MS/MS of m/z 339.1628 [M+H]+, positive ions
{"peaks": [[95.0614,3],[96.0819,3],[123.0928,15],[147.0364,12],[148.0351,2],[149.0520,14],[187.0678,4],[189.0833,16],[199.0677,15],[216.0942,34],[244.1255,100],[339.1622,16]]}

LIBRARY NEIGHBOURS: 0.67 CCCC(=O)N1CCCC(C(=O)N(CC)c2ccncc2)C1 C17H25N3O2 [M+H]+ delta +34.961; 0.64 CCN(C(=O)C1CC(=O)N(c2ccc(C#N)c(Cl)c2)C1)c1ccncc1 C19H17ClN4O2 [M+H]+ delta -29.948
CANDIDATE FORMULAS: C16H28F2OS2 (+1.7 ppm), C19H19FN4O (+3.6 ppm), C15H25ClF2N2O2 (-5.1 ppm), C15H28Cl2N2O2 (+8.1 ppm); 46 CHNOPSFCl formulas within 10 ppm
FORMULA: C19H19FN4O
FRAGMENTS: 244.1255 C14H15FN3+; 216.0942 C12H11FN3+; 189.0833 C11H10FN2+
RDBE: 12
SMILES: c1cc(N(CC)C(=O)C2CCN(c3ccc(C#N)cc3F)C2)ccn1
INSTRUMENT: Bruker timsTOF Pro 2
COLLISION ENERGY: stepped 20/40/60 eV
CCS: 181.2
